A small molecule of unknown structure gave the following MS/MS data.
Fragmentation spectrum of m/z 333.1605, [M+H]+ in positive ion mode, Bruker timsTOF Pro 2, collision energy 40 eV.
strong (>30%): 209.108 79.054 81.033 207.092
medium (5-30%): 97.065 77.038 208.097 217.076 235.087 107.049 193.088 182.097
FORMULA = C21H20N2O2
GROUPS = amide, benzene ring, indole
SMILES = O=C(Nc1c(-c2ccccc2)[nH]c2ccccc12)C1CC2CCC1O2
